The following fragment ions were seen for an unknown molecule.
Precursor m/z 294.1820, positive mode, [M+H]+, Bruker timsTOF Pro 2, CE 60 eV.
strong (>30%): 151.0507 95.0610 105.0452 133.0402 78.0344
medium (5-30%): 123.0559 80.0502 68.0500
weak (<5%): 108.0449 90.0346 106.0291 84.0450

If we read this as [M+H]+, the neutral should be 294.1820 - 1.0073 = 293.1747 Da.
Filtering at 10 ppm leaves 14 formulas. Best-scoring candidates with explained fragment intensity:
C8H23N9OS +0.3 ppm, 23%
C15H23N3O3 +2.7 ppm, 100%
C13H20FN7 -5.8 ppm, 55%
Alternative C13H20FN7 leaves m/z 151.0507 unexplained; C15H23N3O3 annotates it as C7H7N2O2+.
Fragment-based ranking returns C15H23N3O3; error = +2.7 ppm, RDBE = 6.
Can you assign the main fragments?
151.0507 C7H7N2O2+, loss of C8H17NO
133.0402 C7H5N2O+, loss of C8H19NO2
105.0452 C6H5N2+, loss of C9H19NO3
95.0610 C5H7N2+, loss of C10H17NO3
78.0344 C5H4N+, loss of C10H20N2O3
Fragment-to-structure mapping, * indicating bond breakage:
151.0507 *Oc1ncc(C)cc1NC(*)=O
133.0402 *C(=O)Nc1cc(C)cnc1*
105.0452 *Nc1cc(C)cnc1*
The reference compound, CCOc1ncc(C)cc1NC(=O)N1CCCOC(C)C1, has the formula C15H23N3O3.
